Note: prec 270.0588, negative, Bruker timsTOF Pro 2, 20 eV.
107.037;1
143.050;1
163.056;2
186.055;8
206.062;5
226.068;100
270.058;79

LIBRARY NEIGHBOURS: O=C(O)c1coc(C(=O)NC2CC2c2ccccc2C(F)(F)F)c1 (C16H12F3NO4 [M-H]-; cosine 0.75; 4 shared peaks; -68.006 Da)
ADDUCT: [M-H]-
CANDIDATE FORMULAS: C12H11F2NO4 (+1.7 ppm), C15H13NO2S (-2.3 ppm), C9H16Cl2FN3O (+2.3 ppm); 29 CHNOPSFCl formulas within 10 ppm
FORMULA: C12H11F2NO4
NEUTRAL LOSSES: CO2 (carbon dioxide) to 226.068
RDBE: 7
SMILES: O=C(O)c1cc(NC(=O)C2CC(F)(F)C2)ccc1O
NAME: 5-(3,3-difluorocyclobutaneamido)-2-hydroxybenzoic acid
